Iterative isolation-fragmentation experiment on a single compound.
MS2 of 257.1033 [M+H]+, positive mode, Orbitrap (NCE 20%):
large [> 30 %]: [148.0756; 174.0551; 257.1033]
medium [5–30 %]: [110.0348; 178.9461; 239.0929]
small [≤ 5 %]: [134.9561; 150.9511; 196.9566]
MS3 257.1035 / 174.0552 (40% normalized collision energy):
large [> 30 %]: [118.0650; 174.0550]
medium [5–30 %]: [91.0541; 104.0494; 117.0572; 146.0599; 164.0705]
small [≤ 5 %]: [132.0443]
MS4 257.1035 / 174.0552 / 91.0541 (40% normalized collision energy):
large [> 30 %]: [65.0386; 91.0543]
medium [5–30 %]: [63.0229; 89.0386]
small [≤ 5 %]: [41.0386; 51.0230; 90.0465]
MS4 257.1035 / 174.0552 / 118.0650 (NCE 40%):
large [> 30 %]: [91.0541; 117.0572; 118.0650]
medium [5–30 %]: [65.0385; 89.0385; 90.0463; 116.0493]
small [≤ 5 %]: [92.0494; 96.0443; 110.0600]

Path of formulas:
C13H13N4O2+, minus C3H5N3 gives C10H8NO2+, minus C3HNO2 gives C7H7+
C13H13N4O2+, minus C3H5N3 gives C10H8NO2+, minus C2O2 gives C8H8N+
Formula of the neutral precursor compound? C13H12N4O2
Give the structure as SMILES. O=C(Nc1ccn[nH]1)c1ccc2c(c1)CCC(=O)N2
